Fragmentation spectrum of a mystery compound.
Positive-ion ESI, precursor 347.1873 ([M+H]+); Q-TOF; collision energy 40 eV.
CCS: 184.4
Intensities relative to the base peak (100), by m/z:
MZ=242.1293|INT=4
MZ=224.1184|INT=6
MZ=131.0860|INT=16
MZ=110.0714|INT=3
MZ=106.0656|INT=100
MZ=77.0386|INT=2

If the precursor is [M+H]+, then M = 347.1873 - 1.0073 = 346.1800 Da.
45 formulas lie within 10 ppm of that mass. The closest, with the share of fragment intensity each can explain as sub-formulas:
C13H24ClFN8 +1.1 ppm, 100%
C18H23FN4O2 -1.4 ppm, 100%
C21H22N4O +1.9 ppm, 100%
C14H19FN10 +6.4 ppm, 100%
Tied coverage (C21H22N4O / C14H19FN10). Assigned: C21H22N4O | +1.9 ppm | RDBE 13
Working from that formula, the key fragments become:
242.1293 C14H16N3O+, loss of C7H7N
224.1184 C14H14N3+, loss of C7H9NO
131.0860 C10H11+, loss of C11H12N4O
106.0656 C7H8N+, loss of C14H15N3O
Annotated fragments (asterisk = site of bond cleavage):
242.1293 *n1ccc(NC(=O)C2(c3cccc(C)c3)CC2)n1
131.0860 *C1(c2cccc(C)c2)CC1
106.0656 *CCc1ccncc1
Record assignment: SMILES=Cc1cccc(C2(C(=O)Nc3ccn(CCc4ccncc4)n3)CC2)c1; formula=C21H22N4O
